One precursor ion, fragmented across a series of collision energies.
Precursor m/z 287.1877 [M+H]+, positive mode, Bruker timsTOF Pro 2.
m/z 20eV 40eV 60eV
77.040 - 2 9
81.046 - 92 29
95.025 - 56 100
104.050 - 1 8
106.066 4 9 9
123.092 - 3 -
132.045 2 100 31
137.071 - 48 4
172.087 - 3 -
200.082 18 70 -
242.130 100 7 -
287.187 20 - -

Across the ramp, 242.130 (C14H16N3O+) is the base peak at the low end and 95.025 (C4H3N2O+) at the high end.
FRAGMENTS: 242.130 C14H16N3O+, 200.082 C11H10N3O+, 137.071 C7H9N2O+, 132.045 C8H6NO+, 95.025 C4H3N2O+
FORMULA: C16H22N4O
SMILES: CC(C)n1ccc(C(=O)Nc2ccccc2CN(C)C)n1
NAME: N-{2-[(dimethylamino)methyl]phenyl}-1-(propan-2-yl)-1H-pyrazole-3-carboxamide
